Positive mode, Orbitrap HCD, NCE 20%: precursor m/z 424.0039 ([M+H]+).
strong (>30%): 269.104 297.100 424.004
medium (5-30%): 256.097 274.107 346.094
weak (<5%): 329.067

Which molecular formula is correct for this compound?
C17H14INO4
Structure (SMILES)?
CC(C)c1cc2oc(=O)c(I)c(O)c2c(=O)n1-c1ccccc1
Identity:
4-hydroxy-3-iodo-7-isopropyl-6-phenyl-2H-pyrano[3,2-c]pyridine-2,5(6H)-dione
